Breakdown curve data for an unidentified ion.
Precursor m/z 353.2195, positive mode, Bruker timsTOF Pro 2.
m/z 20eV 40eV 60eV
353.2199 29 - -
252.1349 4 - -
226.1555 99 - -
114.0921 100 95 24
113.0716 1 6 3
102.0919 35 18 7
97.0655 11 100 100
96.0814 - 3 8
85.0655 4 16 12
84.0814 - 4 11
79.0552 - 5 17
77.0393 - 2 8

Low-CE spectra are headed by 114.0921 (C6H12NO+); high-CE spectra are headed by 97.0655 (C6H9O+).
adduct: [M+H]+
fragments: 226.1555 C11H20N3O2+, 114.0921 C6H12NO+, 102.0919 C5H12NO+, 97.0655 C6H9O+, 85.0655 C5H9O+, 84.0814 C5H10N+, 79.0552 C6H7+
formula: C17H28N4O4
smiles: CC(C)c1noc(C(NC(=O)NCC2CCCO2)C2CCOCC2)n1
